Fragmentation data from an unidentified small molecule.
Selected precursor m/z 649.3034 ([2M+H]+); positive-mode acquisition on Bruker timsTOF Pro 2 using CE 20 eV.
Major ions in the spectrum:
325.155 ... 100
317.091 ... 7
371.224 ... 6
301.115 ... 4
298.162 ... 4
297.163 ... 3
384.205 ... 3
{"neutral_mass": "324.1474", "precursor_ion": "C38H41N4O6+", "fragments": "325.155 C19H21N2O3+", "formula": "C19H20N2O3", "rdbe": "11", "groups": "carboxylic acid, lactam, tertiary amine, benzene ring, piperazine", "smiles": "Cc1ccccc1C1C(=O)NCCN1Cc1ccc(C(=O)O)cc1"}
